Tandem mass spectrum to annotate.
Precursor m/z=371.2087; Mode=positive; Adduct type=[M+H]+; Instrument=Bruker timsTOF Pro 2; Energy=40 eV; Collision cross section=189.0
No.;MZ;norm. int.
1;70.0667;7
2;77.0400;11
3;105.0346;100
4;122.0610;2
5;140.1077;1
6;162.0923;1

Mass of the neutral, [M+H]+ basis: 371.2087 - 1.0073 = 370.2014 Da
Considering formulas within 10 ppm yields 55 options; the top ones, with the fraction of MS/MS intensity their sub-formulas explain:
C17H27FN4O4 -0.6 ppm, 100%
C13H26N10OS +0.7 ppm, 100%
C20H26N4O3 +2.5 ppm, 100%
Equal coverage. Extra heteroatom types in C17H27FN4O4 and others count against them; C20H26N4O3 stands (+2.5 ppm, RDBE 10).
Key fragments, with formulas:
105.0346 C7H5O+, loss of C13H22N4O2; benzoyl
77.0400 C6H5+, loss of C14H22N4O3; phenyl
70.0667 C4H8N+, loss of C16H19N3O3; pyrrolinium (proline/pyrrolidine immonium)
Identified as CC(C)C(=O)N1CCCC1c1nc(C(C)(C)NC(=O)c2ccccc2)no1 (molecular formula C20H26N4O3).
